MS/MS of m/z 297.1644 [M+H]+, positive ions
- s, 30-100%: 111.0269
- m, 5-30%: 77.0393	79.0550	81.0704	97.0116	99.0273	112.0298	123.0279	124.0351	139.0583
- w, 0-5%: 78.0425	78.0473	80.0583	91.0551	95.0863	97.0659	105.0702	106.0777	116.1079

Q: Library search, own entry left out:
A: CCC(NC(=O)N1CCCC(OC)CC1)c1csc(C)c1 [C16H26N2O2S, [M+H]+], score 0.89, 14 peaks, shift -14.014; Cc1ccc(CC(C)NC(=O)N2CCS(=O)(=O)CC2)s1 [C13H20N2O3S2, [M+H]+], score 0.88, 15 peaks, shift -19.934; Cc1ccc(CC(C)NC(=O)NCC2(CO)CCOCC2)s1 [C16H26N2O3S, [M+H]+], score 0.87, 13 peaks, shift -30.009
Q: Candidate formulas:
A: C14H29ClO2S (-1.9 ppm), C23H20 (+2.1 ppm), C15H24N2O2S (+4.3 ppm), C14H23F3O3 (-9.5 ppm); 24 CHNOPSFCl formulas within 10 ppm
Q: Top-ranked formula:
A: C15H24N2O2S
Q: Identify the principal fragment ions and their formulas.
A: 139.0583 C8H11S+; 111.0269 C6H7S+; 97.0116 C5H5S+; 81.0704 C6H9+; 79.0550 C6H7+
Q: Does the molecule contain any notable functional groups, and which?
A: urea, thiophene
Q: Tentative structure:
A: Cc1ccc(CC(C)NC(=O)NCCC2CCCO2)s1
Q: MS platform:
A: Bruker timsTOF Pro 2
Q: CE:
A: 60 eV
Q: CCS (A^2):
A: 250.1
